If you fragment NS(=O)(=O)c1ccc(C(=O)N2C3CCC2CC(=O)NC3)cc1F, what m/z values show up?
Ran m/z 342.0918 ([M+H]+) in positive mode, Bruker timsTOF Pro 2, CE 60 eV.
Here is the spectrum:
**>30%** 77.039	93.014 [C6H2F+]	111.025	138.036 [C7H5FNO+]	139.021	156.976 [C6H2FO2S+]	201.998 [C7H5FNO3S+]
**5-30%** 79.055	82.066 [C5H8N+]	83.030	110.041 [C6H5FN+]	136.056
CCS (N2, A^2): 182.5
